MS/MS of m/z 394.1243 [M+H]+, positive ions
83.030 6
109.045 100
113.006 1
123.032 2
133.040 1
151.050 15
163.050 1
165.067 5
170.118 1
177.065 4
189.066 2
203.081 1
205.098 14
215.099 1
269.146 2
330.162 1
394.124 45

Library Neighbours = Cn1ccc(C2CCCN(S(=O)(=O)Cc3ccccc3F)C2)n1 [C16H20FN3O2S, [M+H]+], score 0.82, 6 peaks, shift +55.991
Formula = C18H20FN3O4S
Fragments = 177.065 C9H9N2O2+; 151.050 C7H7N2O2+; 109.045 C7H6F+
Groups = carboxylic acid, sulfonamide, benzene ring, pyridine, piperidine, aryl fluoride
Smiles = c1(CS(=O)(=O)NC2CCN(c3ccc(C(=O)O)cn3)CC2)ccc(F)cc1
Instrument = Bruker timsTOF Pro 2
Collision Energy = stepped 20/40/60 eV
Ccs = 188.8
